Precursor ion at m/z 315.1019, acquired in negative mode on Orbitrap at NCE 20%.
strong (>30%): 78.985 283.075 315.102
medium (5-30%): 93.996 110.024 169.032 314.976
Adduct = [M-H]-
Candidate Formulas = C13H20N2O5S (-0.4 ppm), C15H17N4O2P (+0.8 ppm), C8H21ClN6O3S (+2.3 ppm); 28 CHNOPSFCl formulas within 5 ppm
Formula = C13H20N2O5S
Precursor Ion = C13H19N2O5S-
Fragments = 283.075 C12H15N2O4S-; 110.024 C5H4NO2-; 93.996 CH4NO2S-; 78.985 CH3O2S-
Neutral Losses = CH4O (methanol) to 283.075
Smiles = COC1(CNC(=O)c2ccoc2)CCN(S(C)(=O)=O)CC1
